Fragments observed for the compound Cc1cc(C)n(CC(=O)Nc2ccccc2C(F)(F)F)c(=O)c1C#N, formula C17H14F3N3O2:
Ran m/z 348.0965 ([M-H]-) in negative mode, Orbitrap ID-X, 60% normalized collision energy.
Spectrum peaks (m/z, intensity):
Intense (30-100%): 159.0556 [C9H7N2O-], 187.0505 [C10H7N2O2-]. Moderate (5-30%): 132.0448 [C8H6NO-], 160.0374 [C7H5F3N-], 161.0713 [C9H9N2O-]. Faint (0-5%): 41.9981 [CNO-], 146.0478 [C8H6N2O-], 147.0557 [C8H7N2O-].
